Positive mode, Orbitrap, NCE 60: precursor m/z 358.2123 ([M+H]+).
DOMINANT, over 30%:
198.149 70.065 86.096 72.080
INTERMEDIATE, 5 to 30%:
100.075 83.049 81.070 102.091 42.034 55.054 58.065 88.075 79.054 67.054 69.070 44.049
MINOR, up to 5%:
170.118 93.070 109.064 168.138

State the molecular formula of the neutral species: C20H27N3O3
What's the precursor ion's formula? C20H28N3O3+
Predicted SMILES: Cc1ccccc1-c1noc(C(C)N2CCOCC3(CCOCC3)C2)n1
